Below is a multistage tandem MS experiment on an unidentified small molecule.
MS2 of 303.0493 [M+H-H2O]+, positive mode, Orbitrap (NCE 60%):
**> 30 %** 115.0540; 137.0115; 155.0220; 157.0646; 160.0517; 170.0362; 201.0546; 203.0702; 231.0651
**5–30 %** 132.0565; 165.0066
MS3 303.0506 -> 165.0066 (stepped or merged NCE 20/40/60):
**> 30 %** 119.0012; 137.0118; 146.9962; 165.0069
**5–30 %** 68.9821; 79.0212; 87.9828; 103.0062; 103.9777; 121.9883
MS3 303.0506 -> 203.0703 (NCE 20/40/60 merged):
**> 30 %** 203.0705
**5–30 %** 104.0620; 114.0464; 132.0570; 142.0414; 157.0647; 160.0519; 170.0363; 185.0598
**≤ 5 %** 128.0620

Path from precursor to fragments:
C15H11O7+ -(C3O4)-> C12H11O3+
- What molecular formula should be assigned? C15H12O8
- What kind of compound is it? Benzoic acids and derivatives
- Output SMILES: COc1cc(O)c(C(=O)O)c(-c2c(C)cc(C(=O)O)oc2=O)c1
- What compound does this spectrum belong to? alternarian acid
- Anyone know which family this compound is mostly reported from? Pleosporaceae
